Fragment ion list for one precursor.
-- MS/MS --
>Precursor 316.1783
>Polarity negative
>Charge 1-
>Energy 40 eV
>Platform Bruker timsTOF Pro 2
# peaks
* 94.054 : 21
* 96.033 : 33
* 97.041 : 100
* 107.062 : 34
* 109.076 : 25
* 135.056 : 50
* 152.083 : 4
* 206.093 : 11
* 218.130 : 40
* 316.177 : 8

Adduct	[M-H]-
Precursor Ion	C16H22N5O2-
Formula	C16H23N5O2
Rdbe	8
Groups	amide, pyrazole
Smiles	Cc1n[nH]c(C)c1CC(=O)NC1CCCC1Oc1cnn(C)c1
